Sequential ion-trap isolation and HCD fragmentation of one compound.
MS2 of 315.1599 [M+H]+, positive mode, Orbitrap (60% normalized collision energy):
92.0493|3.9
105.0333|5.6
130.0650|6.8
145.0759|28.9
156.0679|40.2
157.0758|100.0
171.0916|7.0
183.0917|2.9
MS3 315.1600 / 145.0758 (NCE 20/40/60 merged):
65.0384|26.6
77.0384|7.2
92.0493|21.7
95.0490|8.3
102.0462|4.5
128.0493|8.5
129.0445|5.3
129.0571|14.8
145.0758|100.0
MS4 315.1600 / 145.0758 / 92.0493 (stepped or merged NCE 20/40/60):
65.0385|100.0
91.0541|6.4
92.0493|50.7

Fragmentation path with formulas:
C20H19N4+, minus C11H10N2 gives C9H9N2+, minus C3H3N gives C6H6N+
formula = C20H18N4
smiles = Cc1nc2ccccc2n1C1CN(c2ccnc3ccccc23)C1
